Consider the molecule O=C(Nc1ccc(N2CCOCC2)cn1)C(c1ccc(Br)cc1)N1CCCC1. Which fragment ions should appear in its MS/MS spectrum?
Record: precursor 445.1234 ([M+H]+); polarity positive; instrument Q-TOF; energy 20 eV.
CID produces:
MODERATE, 5 to 30%: [238.0229 [C11H13BrN+] 346.0552 [C16H17BrN3O+]]
INTENSE, over 30%: [374.0501 [C17H17BrN3O2+] 445.1233 [C21H26BrN4O2+]]
